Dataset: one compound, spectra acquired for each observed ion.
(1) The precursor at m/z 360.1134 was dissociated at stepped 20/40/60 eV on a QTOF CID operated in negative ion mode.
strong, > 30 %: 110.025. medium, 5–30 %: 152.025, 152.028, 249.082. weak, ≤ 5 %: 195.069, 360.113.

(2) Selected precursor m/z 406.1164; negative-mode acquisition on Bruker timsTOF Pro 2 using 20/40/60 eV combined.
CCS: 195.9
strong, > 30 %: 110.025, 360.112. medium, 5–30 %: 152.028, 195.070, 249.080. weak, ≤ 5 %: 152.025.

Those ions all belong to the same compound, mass 361.1207 from 360.1134 as [M-H]-; 361.1182 from 406.1164 as [M+HCOO]-.
formula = C18H20ClN3O3
fragments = from the [M+HCOO]- precursor, 360.112 C18H19ClN3O3-, 249.080 C13H14ClN2O-, 195.070 C10H12ClN2-, 152.028 C8H7ClN-, 110.025 C5H4NO2-
smiles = O=C(NCCC(=O)N1CCN(c2ccc(Cl)cc2)CC1)c1ccoc1
